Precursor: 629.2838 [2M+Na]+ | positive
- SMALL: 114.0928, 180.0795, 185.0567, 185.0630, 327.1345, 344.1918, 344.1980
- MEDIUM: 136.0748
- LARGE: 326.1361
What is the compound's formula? C17H21NO4. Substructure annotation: carboxylic acid, amide, benzene ring. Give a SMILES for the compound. O1CCC(N(CC(=O)O)C(=O)c2ccc3c(c2)CCC3)CC1. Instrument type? Bruker timsTOF Pro 2. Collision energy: 20/40/60 eV combined. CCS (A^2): 257.8.
